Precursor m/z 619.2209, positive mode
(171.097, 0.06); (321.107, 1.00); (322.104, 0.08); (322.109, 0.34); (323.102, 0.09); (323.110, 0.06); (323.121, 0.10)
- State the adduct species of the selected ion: [2M+Na]+
- Write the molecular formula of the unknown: C14H19FN2O2S
- Total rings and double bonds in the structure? 6
- Which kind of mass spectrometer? Bruker timsTOF Pro 2
- CE: 40 eV
- Collision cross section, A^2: 252.2
